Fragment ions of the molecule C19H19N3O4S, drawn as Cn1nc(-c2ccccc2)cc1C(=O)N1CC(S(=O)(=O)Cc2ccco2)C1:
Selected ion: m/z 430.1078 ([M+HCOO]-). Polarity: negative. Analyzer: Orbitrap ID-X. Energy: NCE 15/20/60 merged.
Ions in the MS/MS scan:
INTENSE [>30%]: 304.075 [C14H14N3O3S-]	384.101 [C19H18N3O4S-]	157.076	54.034 [C3H4N-]
MODERATE [5-30%]: 44.998	63.962 [O2S-]	144.996	242.093
